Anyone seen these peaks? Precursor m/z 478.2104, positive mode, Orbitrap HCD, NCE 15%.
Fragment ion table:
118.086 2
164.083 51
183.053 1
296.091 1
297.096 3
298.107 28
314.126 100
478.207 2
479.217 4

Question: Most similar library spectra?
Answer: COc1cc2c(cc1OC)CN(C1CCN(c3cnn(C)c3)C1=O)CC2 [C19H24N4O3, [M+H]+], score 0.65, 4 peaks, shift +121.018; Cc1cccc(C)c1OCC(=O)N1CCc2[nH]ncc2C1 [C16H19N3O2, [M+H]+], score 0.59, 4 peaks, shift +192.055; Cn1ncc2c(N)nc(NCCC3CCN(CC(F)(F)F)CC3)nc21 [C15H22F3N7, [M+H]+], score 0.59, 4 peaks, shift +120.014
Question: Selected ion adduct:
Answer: [M]+
Question: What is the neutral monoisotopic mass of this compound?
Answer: 478.2104
Question: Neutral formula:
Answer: C27H30N2O6
Question: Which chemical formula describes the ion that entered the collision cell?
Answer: C27H30N2O6+
Question: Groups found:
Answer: amide; methoxy; aniline nitrogen; benzene ring
Question: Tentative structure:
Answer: COc1ccc(CCNC(=O)COc2coc(CN3c4ccccc4CC3C)cc2=O)cc1OC
